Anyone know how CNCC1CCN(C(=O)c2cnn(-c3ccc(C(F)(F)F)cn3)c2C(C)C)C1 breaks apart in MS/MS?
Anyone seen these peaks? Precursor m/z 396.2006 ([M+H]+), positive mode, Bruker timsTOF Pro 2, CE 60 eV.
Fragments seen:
TALL (> 30 %):
146.022 [C6H3F3N+] 211.059 213.065 227.080 237.065 [C12H8F3N2+] 238.061 [C11H7F3N3+] 254.091 [C12H11F3N3+] 282.086 [C13H11F3N3O+]
